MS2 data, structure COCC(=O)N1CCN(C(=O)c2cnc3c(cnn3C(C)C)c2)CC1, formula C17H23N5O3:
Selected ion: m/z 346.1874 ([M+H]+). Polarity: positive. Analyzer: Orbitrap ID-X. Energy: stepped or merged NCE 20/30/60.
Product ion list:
m/z          intensity    ion
--------------------------------------
346.1882     3            C17H24N5O3+
268.1529     3
188.0819     100          C10H10N3O+
148.0504     3            C7H6N3O+
146.0347     75           C7H4N3O+
136.0504     9
118.0398     3            C6H4N3+
91.0539      2
